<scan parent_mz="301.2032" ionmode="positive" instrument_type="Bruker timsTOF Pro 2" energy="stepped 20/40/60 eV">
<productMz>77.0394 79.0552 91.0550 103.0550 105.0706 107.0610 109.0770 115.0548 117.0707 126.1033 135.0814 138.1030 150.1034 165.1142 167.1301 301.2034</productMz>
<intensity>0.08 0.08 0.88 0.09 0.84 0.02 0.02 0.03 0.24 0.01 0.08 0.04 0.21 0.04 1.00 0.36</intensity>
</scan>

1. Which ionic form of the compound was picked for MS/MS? [M+H]+
2. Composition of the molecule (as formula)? C17H24N4O
3. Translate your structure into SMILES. Cc1cc(CNC(CCO)c2ccccc2)nc(N(C)C)n1
